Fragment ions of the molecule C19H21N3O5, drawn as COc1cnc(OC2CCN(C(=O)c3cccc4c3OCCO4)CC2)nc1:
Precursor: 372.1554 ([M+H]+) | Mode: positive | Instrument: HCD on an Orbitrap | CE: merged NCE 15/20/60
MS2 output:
372.1550	15
246.1124	49
163.0388	100
149.0595	3
127.0499	5
107.0488	3
107.0125	2
